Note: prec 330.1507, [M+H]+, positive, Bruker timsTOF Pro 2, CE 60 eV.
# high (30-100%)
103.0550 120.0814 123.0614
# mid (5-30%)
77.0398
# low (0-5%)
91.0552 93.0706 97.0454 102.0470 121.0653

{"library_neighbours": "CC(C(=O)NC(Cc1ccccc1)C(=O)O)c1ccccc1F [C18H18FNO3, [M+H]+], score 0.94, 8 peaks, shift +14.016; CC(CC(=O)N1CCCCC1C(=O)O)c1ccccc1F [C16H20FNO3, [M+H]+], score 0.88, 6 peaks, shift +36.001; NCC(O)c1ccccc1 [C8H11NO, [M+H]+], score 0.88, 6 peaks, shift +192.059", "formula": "C19H20FNO3", "smiles": "O(C)C(=O)C(Cc1ccccc1)NC(=O)C(C)c1cccc(F)c1", "name": "methyl (2S)-2-[2-(3-fluorophenyl)propanamido]-3-phenylpropanoate"}
